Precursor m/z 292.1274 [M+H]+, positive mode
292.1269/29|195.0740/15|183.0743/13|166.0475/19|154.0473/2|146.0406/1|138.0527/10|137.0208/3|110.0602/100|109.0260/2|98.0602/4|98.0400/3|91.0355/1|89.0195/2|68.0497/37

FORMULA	C12H16F3N3O2
SMILES	Cc1noc(C)c1CNC(=O)C1CNCC1C(F)(F)F
NAME	(3S,4S)-N-[(3,5-dimethyl-1,2-oxazol-4-yl)methyl]-4-(trifluoromethyl)pyrrolidine-3-carboxamide
INSTRUMENT	Bruker timsTOF Pro 2
COLLISION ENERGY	stepped 20/40/60 eV
CCS	168.0
